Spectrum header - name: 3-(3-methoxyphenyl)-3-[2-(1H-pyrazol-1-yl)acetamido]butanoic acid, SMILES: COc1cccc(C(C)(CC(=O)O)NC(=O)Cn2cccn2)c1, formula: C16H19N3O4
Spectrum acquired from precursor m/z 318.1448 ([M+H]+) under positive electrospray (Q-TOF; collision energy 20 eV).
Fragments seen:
strong (above 30% of base peak): [126.067 [C5H8N3O+] 175.076 [C11H11O2+] 151.076 [C9H11O2+]]
medium (5-30%): [147.081 [C10H11O+] 193.087 [C11H13O3+] 81.046 [C4H5N2+]]
weak (below 5%): [109.040 [C5H5N2O+]]
